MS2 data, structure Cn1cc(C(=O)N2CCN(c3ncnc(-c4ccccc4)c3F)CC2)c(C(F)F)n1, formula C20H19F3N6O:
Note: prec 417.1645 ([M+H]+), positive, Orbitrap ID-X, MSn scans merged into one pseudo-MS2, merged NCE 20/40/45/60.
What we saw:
159.0364	100	C6H5F2N2O+
228.0944	53	C10H12F2N3O+
417.1645	43	C20H20F3N6O+
139.0302	15	C6H4FN2O+
216.0933	12	C12H11FN3+
141.0458	12	C6H6FN2O+
42.0338	10	C2H4N+
57.0134	8
43.0291	6
83.0291	5
189.0822	4
111.0353	4	C5H4FN2+
109.0395	3	C5H5N2O+
131.0415	3	C5H5F2N2+
51.0041	3	CHF2+
70.0650	2	C4H8N+
84.0243	2
